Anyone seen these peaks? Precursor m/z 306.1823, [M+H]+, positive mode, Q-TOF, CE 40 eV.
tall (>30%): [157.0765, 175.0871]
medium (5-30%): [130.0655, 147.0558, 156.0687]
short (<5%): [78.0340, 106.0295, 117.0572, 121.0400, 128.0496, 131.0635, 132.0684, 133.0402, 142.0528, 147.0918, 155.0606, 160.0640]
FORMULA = C16H23N3O3
GROUPS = carboxylic acid; amide; aniline nitrogen; pyridine; pyrrolidine
SMILES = CC(C)CC(NC(=O)c1cccnc1N1CCCC1)C(=O)O
